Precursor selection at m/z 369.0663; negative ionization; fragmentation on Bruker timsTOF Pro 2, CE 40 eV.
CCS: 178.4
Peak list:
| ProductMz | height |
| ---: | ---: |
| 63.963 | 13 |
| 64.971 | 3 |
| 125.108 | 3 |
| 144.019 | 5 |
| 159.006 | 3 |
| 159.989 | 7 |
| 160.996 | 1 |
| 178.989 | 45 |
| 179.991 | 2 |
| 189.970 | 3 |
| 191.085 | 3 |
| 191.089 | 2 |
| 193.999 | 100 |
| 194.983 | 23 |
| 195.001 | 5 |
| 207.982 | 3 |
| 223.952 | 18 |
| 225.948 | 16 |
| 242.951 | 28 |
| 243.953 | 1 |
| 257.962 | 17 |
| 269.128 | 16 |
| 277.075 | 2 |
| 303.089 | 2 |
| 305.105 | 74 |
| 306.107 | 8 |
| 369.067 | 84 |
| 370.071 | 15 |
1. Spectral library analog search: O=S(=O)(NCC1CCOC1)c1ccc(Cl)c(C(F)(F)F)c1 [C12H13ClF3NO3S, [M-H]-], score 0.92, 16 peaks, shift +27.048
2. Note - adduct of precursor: [M-H]-
3. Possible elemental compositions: C14H18ClF3N2O2S (+1.7 ppm), C19H12F2N2O4 (-7.9 ppm), C20H10N4O4 (+9.1 ppm); 162 CHNOPSFCl formulas within 10 ppm
4. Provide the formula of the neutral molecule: C14H18ClF3N2O2S
5. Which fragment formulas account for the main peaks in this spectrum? 257.962 C7H4ClF3NO2S-; 242.951 C7H3ClF3O2S-; 223.952 C7H3ClF2O2S-; 144.019 C7H3F3-; 63.963 O2S-
6. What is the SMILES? CCN1CCCC(NS(=O)(=O)c2ccc(Cl)c(C(F)(F)F)c2)C1
7. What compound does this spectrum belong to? 4-chloro-N-(1-ethylpiperidin-3-yl)-3-(trifluoromethyl)benzene-1-sulfonamide
